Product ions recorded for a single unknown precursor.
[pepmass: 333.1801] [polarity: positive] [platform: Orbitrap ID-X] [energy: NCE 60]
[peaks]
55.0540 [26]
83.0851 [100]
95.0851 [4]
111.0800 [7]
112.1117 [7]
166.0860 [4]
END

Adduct [M+H]+ -> M = 333.1801 - 1.0073 = 332.1728 Da
My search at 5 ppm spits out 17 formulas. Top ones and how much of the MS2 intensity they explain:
C13H25ClN6O2 +0.2 ppm, 100%
C12H25N6O3P +0.7 ppm, 100%
C11H21FN8O3 +2.3 ppm, 100%
C18H24N2O4 -2.4 ppm, 100%
Equal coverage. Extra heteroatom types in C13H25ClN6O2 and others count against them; C18H24N2O4 stands (-2.4 ppm, RDBE 8).
Breaking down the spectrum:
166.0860 C9H12NO2+, loss of C9H13NO2
112.1117 C7H14N+, loss of C11H11NO4
111.0800 C7H11O+, loss of C11H14N2O3
95.0851 C7H11+, loss of C11H14N2O4
83.0851 C6H11+, loss of C12H14N2O4
55.0540 C4H7+, loss of C14H18N2O4
For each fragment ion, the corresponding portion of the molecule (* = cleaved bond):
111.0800 *C(=O)C1CCCCC1
83.0851 *C1CCCCC1
The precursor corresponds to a C18H24N2O4 species with structure c1(C)cc(C(=O)OC)ccc1NC(=O)CNC(=O)C1CCCCC1.
